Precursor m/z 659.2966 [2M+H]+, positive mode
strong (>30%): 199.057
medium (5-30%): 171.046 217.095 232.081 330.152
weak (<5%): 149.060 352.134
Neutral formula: C16H21F2NO4. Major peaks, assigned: 199.057 C10H9F2O2+. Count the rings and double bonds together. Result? 6. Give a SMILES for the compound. Cc1cc(C(=O)NCC2CCC(CO)O2)cc(C)c1OC(F)F. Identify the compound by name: 4-(difluoromethoxy)-N-{[(2R,5S)-5-(hydroxymethyl)oxolan-2-yl]methyl}-3,5-dimethylbenzamide. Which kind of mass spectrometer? Bruker timsTOF Pro 2. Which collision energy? 60 eV. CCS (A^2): 242.9.
